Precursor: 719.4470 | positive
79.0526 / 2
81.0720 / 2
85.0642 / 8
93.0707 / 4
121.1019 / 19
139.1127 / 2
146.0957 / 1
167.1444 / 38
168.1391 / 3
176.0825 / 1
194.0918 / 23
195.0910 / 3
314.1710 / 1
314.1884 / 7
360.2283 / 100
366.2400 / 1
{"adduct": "[2M+H]+", "neutral_mass": "359.2209", "formula": "C20H29N3O3", "fragments": "360.2283 C20H30N3O3+, 194.0918 C9H12N3O2+, 167.1444 C11H19O+, 121.1019 C9H13+, 85.0642 C5H9O+", "smiles": "C12(CCCCC1)C(OCC)CC2N(C)C(=O)c1cc(C)c(C(N)=O)cn1", "name": "N2-{3-ethoxyspiro[3.5]nonan-1-yl}-N2,4-dimethylpyridine-2,5-dicarboxamide", "instrument": "Bruker timsTOF Pro 2", "collision_energy": "40 eV", "ccs": "275.1"}
